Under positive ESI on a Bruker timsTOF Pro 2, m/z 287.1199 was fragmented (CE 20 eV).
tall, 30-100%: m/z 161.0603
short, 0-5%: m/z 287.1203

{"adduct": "[M+H]+", "formula": "C16H15FN2O2", "fragments": "161.0603 C10H9O2+", "groups": "amide, benzene ring, pyridine, aryl fluoride", "smiles": "CC1COc2ccc(C(=O)NCc3ncccc3F)cc21"}
